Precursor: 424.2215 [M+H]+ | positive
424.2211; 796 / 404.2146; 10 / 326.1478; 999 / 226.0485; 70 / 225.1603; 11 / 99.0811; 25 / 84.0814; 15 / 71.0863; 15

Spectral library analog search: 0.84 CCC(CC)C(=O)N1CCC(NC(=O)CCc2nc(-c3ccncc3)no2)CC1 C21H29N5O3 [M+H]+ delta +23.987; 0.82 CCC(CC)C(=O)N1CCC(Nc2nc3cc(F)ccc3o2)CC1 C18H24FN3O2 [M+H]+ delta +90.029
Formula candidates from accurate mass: C15H28F3N9S (+0.4 ppm), C14H30ClF4N7O (+1.4 ppm), C22H28F3N3O2 (+2.0 ppm), C19H35ClFN3O2S (+4.7 ppm), C21H34N3O2PS (+7.8 ppm); 93 CHNOPSFCl formulas within 10 ppm
Chemical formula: C22H28F3N3O2
Substructures: amide, benzene ring, indole, piperidine, trifluoromethyl
Canonical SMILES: CCC(CC)C(=O)N1CCC(NC(=O)c2cc3cc(C(F)(F)F)ccc3n2C)CC1
Which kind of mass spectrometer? Bruker timsTOF Pro 2
Which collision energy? 20 eV
CCS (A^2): 210.8
